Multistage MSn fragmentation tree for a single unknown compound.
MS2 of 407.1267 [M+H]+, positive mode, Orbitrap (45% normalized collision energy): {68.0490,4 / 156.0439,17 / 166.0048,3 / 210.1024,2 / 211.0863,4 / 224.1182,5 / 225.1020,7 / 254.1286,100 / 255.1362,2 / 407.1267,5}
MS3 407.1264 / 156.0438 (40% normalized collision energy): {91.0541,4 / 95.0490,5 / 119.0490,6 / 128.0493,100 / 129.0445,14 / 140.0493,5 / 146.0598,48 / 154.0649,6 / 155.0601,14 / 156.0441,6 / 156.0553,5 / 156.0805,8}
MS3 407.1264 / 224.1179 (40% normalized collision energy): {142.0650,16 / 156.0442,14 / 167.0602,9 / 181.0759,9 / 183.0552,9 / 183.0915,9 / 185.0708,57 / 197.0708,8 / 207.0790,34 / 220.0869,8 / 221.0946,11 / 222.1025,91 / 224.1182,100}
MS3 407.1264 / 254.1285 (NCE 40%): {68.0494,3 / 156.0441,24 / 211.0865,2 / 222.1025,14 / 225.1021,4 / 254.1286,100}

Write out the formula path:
C22H20ClN4O2+, minus C12H14ClN3O gives C10H6NO+
C22H20ClN4O2+, minus C8H6ClNO2 gives C14H14N3+
C22H20ClN4O2+, minus C7H4ClNO gives C15H16N3O+
Candidate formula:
C22H19ClN4O2
SMILES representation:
CN(C(=O)c1ccc2ncccc2c1)C1CN(Cc2noc3ccc(Cl)cc23)C1
